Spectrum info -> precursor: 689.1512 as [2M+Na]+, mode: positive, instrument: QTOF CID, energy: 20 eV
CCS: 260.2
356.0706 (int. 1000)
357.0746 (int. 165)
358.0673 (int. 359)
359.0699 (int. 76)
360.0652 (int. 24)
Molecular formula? C14H20ClNO4S
Double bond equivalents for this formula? 5
